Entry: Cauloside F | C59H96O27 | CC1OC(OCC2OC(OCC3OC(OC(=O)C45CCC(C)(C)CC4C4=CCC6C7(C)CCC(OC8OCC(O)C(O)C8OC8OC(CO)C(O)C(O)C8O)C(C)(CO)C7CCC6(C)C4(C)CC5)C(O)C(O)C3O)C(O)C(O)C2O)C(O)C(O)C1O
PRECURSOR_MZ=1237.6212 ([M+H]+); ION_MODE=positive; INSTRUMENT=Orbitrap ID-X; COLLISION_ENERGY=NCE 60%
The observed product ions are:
```
mz:203.179; I:14
mz:189.163; I:26
mz:161.132; I:18
mz:149.132; I:18
mz:147.116; I:17
mz:145.101; I:13
mz:133.101; I:25
mz:119.085; I:30
mz:109.101; I:16
mz:107.085; I:21
mz:105.069; I:24
mz:97.028; I:32; annotation:C5H5O2+
mz:95.085; I:25
mz:93.069; I:13
mz:91.054; I:19
mz:85.028; I:100; annotation:C4H5O2+
mz:83.049; I:33; annotation:C5H7O+
mz:81.069; I:17; annotation:C6H9+
mz:71.049; I:39; annotation:C4H7O+
mz:69.033; I:25; annotation:C4H5O+
```
